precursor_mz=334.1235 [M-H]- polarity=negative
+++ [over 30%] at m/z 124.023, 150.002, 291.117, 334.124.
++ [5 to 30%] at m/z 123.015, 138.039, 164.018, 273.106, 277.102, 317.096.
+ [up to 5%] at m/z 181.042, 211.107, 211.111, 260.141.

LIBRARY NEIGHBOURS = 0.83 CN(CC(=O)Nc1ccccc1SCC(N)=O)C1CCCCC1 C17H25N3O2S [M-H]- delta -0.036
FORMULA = C16H21N3O3S
PRECURSOR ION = C16H20N3O3S-
SMILES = NC(=O)CSc1ccccc1NC(=O)CN1CCCCCC1=O
NAME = 2-({2-[2-(2-oxoazepan-1-yl)acetamido]phenyl}sulfanyl)acetamide
INSTRUMENT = Bruker timsTOF Pro 2
COLLISION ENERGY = 20/40/60 eV combined
CCS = 177.5
